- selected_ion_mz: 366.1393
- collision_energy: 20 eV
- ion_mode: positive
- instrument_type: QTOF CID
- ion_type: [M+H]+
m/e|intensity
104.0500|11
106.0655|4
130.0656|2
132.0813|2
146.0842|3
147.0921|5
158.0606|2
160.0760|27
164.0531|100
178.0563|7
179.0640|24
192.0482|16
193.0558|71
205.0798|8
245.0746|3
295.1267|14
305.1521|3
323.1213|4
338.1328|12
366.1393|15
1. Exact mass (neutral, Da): 365.1310
2. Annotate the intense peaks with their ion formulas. 193.0558 C8H9N4S+, 164.0531 C9H10NS+, 160.0760 C10H10NO+
3. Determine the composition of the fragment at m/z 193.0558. C8H9N4S+
4. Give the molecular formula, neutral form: C19H19N5OS
5. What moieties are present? lactam, thioether, benzene ring
6. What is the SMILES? c1c(C)cc(C)cc1-n1nnnc1SC1CCN(c2ccccc2)C1=O
